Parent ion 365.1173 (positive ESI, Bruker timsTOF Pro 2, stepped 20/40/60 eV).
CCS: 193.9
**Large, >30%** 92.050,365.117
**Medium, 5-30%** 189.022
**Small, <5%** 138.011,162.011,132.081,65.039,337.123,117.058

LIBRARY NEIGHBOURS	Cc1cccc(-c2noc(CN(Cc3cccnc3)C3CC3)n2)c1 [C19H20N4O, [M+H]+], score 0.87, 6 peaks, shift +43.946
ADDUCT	[M+H]+
FORMULA	C20H17ClN4O
FRAGMENTS	189.022 C10H6ClN2+, 132.081 C9H10N+, 92.050 C6H6N+
SMILES	O=C(c1ccnc(-c2ccc(Cl)cc2)n1)N(Cc1cccnc1)C1CC1
